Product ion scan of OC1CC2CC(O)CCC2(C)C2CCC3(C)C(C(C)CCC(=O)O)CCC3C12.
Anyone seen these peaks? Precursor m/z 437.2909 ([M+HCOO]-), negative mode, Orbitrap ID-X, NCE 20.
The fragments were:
# m/z	Height [%]	label
44.9977	8	CHO2-
391.2836	100	C24H39O4-
